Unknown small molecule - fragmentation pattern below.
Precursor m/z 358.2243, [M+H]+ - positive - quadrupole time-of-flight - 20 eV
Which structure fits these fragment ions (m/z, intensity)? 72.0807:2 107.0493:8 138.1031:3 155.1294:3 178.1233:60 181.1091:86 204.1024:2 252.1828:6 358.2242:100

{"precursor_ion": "C19H28N5O2+", "formula": "C19H27N5O2", "groups": "urea; benzene ring", "smiles": "c12ccccc1OC(C)(C)CN(C(=O)NCc1n[nH]c(C(C)(C)C)n1)C2", "name": "N-[(5-tert-butyl-1H-1,2,4-triazol-3-yl)methyl]-2,2-dimethyl-2,3,4,5-tetrahydro-1,4-benzoxazepine-4-carboxamide"}
